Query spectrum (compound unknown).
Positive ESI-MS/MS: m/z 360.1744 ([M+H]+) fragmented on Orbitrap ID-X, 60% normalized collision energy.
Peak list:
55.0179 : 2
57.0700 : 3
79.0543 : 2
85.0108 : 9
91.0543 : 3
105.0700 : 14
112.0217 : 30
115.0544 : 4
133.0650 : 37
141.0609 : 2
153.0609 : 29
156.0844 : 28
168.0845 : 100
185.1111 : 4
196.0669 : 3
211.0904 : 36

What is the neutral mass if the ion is [M+H]+? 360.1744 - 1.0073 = 359.1671 Da.
Candidates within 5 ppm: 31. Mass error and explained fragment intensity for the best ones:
C19H25N3O2S +1.0 ppm, 100%
C11H21N9O5 +1.6 ppm, 87%
C16H26FN3O3S -2.1 ppm, 100%
C14H26ClN7S +3.4 ppm, 87%
Equal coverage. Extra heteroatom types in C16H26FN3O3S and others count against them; C19H25N3O2S stands (+1.0 ppm, RDBE 9).
Top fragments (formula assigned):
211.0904 C10H15N2OS+, loss of C9H11NO
168.0845 C9H14NS+, loss of C10H12N2O2
153.0609 C8H11NS+, loss of C11H15N2O2
133.0650 C9H9O+, loss of C10H17N3OS
112.0217 C5H6NS+, loss of C14H20N2O2
Everything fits CC(C)(C)c1nc(CCNC(=O)NC2c3ccccc3CC2O)cs1, a C19H25N3O2S molecule.
